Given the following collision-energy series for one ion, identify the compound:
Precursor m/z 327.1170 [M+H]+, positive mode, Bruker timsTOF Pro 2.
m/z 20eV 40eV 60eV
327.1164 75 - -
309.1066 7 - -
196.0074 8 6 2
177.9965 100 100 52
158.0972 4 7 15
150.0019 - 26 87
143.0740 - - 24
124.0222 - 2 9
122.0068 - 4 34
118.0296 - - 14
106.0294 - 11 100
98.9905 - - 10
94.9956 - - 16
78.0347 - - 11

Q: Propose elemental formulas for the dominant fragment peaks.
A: 177.9965 C8H4NO2S+; 158.0972 C11H12N+; 150.0019 C7H4NOS+; 143.0740 C10H9N+; 122.0068 C6H4NS+
Q: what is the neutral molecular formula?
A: C18H18N2O2S
Q: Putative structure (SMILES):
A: CCc1cccc(CC)c1NC(=O)c1csc(-c2ccoc2)n1
